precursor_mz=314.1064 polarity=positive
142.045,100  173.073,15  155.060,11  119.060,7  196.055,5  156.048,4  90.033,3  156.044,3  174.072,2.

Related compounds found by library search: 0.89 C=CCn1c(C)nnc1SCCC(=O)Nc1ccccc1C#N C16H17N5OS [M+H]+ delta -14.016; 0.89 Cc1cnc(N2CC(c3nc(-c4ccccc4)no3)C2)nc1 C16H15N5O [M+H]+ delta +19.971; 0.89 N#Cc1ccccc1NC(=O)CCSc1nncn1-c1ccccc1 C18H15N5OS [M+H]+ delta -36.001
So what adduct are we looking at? [M+H]+
Possible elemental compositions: C15H15N5OS (-1.9 ppm), C16H16N3O2P (+3.5 ppm), C8H17F5N3O2P (+4.1 ppm), C12H16FN5O2S (-5.6 ppm), C13H20N3O2PS (-7.2 ppm); 44 CHNOPSFCl formulas within 10 ppm
Which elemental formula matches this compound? C15H15N5OS
Major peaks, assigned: 196.055 C8H10N3OS+; 155.060 C10H7N2+; 142.045 C5H8N3S+; 119.060 C7H7N2+; 90.033 C6H4N+
Mass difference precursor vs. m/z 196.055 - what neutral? C7H6N2
Determine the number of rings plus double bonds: 11
2D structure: N#Cc1ccccc1NC(=O)CCSc1nncn1C1CC1
Substance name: N-(2-cyanophenyl)-3-[(4-cyclopropyl-4H-1,2,4-triazol-3-yl)sulfanyl]propanamide
Instrument: Bruker timsTOF Pro 2
Energy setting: 40 eV
CCS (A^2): 164.6
